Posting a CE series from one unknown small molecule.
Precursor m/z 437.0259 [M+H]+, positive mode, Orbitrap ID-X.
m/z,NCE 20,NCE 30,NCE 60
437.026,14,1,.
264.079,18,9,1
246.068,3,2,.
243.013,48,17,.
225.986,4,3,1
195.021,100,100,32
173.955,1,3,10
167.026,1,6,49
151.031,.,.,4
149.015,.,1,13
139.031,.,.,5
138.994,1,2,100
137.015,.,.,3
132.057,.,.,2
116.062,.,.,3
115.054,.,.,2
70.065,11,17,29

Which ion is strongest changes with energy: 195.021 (C10H8ClO2+) at the low end, 138.994 (C7H4ClO+) at the high end.
Chemical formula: C19H18BrClN2O3
Resolved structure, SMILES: O=C(CCC(=O)N1CCC(Oc2ccc(Br)cn2)C1)c1ccc(Cl)cc1
